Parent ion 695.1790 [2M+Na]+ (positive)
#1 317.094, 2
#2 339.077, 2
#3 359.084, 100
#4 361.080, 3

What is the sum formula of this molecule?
C16H17FN2O3S
Which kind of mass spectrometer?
Bruker timsTOF Pro 2
Which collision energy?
60 eV
CCS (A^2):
240.4
